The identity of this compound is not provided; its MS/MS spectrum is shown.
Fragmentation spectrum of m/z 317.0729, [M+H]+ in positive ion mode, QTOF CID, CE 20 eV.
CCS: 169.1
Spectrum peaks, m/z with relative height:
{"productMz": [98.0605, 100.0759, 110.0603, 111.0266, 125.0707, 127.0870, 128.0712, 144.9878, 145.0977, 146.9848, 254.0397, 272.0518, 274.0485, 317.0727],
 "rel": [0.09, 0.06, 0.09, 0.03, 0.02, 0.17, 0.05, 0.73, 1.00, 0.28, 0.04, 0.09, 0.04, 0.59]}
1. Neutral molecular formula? C13H17ClN2O3S
2. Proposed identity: 1-[2-(5-chlorothiophen-2-yl)propanoyl]-4-hydroxypiperidine-4-carboxamide
3. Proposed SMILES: CC(C(=O)N1CCC(O)(C(N)=O)CC1)c1ccc(Cl)s1
